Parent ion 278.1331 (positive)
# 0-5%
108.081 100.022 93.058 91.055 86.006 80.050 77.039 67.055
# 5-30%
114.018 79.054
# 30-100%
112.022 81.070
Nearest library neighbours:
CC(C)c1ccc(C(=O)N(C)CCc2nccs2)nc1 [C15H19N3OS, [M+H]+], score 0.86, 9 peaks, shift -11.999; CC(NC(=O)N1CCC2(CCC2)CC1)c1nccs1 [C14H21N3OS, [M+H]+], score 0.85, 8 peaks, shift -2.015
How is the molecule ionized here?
[M+H]+
What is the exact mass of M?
277.1249
Formula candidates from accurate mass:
C11H20FN3O2S (-0.7 ppm), C14H19N3OS (+3.4 ppm), C6H15F4N7O (-5.8 ppm), C9H19F4N3S (+8.1 ppm); 20 CHNOPSFCl formulas within 10 ppm
What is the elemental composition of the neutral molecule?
C14H19N3OS
What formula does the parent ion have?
C14H20N3OS+
Molecular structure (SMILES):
O=C(N(C)CCc1nccs1)C1(C#N)CCCCC1
Instrument:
Bruker timsTOF Pro 2
Collision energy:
60 eV
CCS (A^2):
165.9
